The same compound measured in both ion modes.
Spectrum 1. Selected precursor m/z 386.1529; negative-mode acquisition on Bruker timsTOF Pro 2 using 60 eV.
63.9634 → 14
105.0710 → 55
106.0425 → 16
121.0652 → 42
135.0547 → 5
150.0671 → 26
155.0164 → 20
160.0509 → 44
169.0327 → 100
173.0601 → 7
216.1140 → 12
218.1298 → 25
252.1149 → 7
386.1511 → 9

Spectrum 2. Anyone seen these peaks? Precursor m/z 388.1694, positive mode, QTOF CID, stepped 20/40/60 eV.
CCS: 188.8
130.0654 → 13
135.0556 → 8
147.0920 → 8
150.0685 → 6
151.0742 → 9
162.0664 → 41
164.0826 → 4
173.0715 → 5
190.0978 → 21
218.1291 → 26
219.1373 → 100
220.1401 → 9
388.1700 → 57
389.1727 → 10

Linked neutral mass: 387.1602 from 386.1529 as [M-H]-, 387.1621 from 388.1694 as [M+H]+
Formula	C20H25N3O3S
Fragments	from the [M+H]+ precursor, 218.1291 C12H16N3O+; 190.0978 C10H12N3O+; 162.0664 C8H8N3O+; 147.0920 C9H11N2+; 135.0556 C7H7N2O+
Smiles	CCc1cccc(S(=O)(=O)Nc2cc(C(N)=O)ccc2N2CCCCC2)c1
